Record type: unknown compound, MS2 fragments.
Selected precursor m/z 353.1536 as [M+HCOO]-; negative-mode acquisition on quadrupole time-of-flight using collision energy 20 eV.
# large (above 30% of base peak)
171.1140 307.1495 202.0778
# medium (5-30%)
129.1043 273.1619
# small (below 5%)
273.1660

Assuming [M+HCOO]-, subtracting the adduct gives 353.1536 - 44.9982 = 308.1554 Da for the neutral.
Formula: C16H24N2O2S, -1.5 ppm, RDBE 6 (one of 29 candidates at 10 ppm).
Fragment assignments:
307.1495 C16H23N2O2S-, loss of formic acid from the adduct (CH2O2)
202.0778 C8H14N2O2S-, loss of C9H11O2
171.1140 C8H15N2O2-, loss of C9H10O2S
129.1043 C6H13N2O-, loss of C11H12O3S
Product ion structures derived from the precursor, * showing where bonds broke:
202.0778 *SCC(=O)NCC(=O)NC(C)(C)C
171.1140 *CC(=O)NCC(=O)NC(C)(C)C
129.1043 *NCC(=O)NC(C)(C)C
Verdict: Cc1cccc(CSCC(=O)NCC(=O)NC(C)(C)C)c1 (formula C16H24N2O2S).
